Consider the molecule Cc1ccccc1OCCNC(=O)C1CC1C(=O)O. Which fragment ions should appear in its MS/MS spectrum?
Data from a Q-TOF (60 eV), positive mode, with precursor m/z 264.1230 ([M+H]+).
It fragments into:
66.034	36	C4H4N+
70.029	53	C3H4NO+
71.013	17	C3H3O2+
77.040	18	C6H5+
79.054	15	C6H7+
80.051	12	C5H6N+
85.028	24	C4H5O2+
91.055	64	C7H7+
94.029	73	C5H4NO+
95.013	100	C5H3O2+
96.046	12	C5H6NO+
107.048	14	C7H7O+
110.060	13	C6H8NO+
113.025	30	C5H5O3+
115.056	16	C9H7+
138.056	11	C7H8NO2+
